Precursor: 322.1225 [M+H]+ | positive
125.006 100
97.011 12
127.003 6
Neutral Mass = 321.1147
Formula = C15H19N3O3S
Fragments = 125.006 C6H5OS+, 97.011 C5H5S+
Groups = amide, thiophene
Smiles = Cc1noc(C(NC(=O)c2cscc2C)C2CCOCC2)n1
Name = 4-methyl-N-[(3-methyl-1,2,4-oxadiazol-5-yl)(oxan-4-yl)methyl]thiophene-3-carboxamide
Instrument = Bruker timsTOF Pro 2
Collision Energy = stepped 20/40/60 eV
Ccs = 173.0
